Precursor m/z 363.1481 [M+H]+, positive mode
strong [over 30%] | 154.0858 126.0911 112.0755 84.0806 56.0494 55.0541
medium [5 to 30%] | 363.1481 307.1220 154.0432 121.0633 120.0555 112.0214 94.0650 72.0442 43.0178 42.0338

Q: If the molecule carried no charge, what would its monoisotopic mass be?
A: 362.1413
Q: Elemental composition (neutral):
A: C17H22N4O3S
Q: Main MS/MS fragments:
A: 154.0858 C8H12NO2+, 126.0911 C7H12NO+, 112.0755 C6H10NO+, 84.0806 C5H10N+, 55.0541 C4H7+
Q: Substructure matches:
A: amide; piperidine; thiophene
Q: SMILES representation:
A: CCc1nnc(-c2cc(NC(=O)C3CCN(C(C)=O)CC3)c(C)s2)o1
Q: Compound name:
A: 1-ACETYL-N-[5-(5-ETHYL-1,3,4-OXADIAZOL-2-YL)-2-METHYLTHIOPHEN-3-YL]PIPERIDINE-4-CARBOXAMIDE
Q: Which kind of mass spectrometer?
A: Orbitrap ID-X, MSn scans merged into one pseudo-MS2
Q: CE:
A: stepped or merged NCE 20/30/40/60
